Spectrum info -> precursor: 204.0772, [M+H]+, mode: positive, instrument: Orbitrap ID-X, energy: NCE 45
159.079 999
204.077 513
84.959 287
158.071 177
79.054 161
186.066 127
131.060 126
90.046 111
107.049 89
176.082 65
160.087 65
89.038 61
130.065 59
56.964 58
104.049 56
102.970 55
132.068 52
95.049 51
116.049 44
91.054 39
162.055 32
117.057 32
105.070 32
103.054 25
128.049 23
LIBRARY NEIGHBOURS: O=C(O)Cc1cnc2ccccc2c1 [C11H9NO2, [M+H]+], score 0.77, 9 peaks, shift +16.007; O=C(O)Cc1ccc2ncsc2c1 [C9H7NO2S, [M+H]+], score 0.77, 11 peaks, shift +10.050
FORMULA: C10H9N3O2
NEUTRAL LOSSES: H2O (water) to 186.066; CO (carbon monoxide) to 176.082; CO2 (carbon dioxide) to 160.087; CH2O2 (formic acid (or H2O + CO)) to 158.071
GROUPS: carboxylic acid; benzene ring
SMILES: O=C(O)Cc1ccc(-n2cnnc2)cc1
